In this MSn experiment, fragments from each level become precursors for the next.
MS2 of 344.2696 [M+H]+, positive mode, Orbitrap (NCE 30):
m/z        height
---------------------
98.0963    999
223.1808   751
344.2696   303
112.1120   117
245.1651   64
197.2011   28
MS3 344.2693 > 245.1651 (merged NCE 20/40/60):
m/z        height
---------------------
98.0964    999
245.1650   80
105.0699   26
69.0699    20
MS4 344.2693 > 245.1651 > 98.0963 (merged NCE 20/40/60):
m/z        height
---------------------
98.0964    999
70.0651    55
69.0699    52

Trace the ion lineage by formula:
C21H34N3O+ -(C6H13N)-> C15H21N2O+ -(C9H9NO)-> C6H12N+
formula	C21H33N3O
smiles	Cc1cccc(NC(=O)N2CCC(CN3CCCC(C)C3)CC2)c1C
